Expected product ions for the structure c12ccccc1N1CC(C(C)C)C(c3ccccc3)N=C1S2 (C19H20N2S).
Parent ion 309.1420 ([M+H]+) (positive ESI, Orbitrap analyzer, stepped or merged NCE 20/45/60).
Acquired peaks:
m/z, rel. int.
91.054, 21
115.054, 24
117.070, 255
136.021, 187
163.032, 509
212.053, 42
239.064, 184
309.142, 1000
